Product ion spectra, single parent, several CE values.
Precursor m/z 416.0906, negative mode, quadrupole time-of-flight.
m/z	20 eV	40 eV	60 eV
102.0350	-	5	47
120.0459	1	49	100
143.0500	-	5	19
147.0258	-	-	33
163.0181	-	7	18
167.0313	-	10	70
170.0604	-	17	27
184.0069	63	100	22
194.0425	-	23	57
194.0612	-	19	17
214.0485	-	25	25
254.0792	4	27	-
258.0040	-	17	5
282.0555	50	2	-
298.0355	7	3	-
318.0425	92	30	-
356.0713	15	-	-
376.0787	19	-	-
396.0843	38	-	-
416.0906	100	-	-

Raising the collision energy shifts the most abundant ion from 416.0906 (C17H17F3N3O4S-) to 120.0459 (C7H6NO-).
1. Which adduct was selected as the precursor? [M-H]-
2. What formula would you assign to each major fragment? 396.0843 C17H16F2N3O4S-, 376.0787 C17H15FN3O4S-, 356.0713 C17H14N3O4S-, 318.0425 C13H11F3NO3S-, 282.0555 C11H12N3O4S-, 258.0040 C10H6F2NO3S-, 214.0485 C10H7F3NO-, 194.0425 C10H6F2NO-
3. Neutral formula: C17H18F3N3O4S
4. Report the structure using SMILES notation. C#CCC(CC(F)(F)F)NC(=O)c1cccc(S(=O)(=O)N2CCNC(=O)C2)c1
